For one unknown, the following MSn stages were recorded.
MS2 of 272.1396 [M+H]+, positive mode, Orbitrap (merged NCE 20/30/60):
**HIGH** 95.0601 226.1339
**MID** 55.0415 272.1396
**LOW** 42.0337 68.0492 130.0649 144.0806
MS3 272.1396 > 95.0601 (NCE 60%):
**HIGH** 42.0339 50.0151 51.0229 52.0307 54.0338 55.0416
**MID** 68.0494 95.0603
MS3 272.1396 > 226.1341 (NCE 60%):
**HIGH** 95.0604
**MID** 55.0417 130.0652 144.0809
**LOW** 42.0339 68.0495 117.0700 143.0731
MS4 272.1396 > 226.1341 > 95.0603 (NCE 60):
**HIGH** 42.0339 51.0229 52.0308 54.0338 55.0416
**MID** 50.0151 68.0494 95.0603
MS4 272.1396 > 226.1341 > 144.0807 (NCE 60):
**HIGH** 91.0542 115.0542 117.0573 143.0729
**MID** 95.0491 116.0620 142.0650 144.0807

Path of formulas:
C15H18N3O2+ -(C10H11NO2)-> C5H7N2+
C15H18N3O2+ -(CH2O2)-> C14H16N3+ -(C9H9N)-> C5H7N2+
C15H18N3O2+ -(CH2O2)-> C14H16N3+ -(C4H6N2)-> C10H10N+
formula	C15H17N3O2
smiles	Cn1ccc(CN2CCC(C(=O)O)c3ccccc32)n1
